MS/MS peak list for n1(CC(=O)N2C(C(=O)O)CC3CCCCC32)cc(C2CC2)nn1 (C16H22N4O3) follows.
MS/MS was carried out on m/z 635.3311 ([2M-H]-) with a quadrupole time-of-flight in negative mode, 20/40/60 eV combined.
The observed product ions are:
317.163(1000) C16H21N4O3-|168.103(102) C9H14NO2-|245.166(78)|217.134(30)
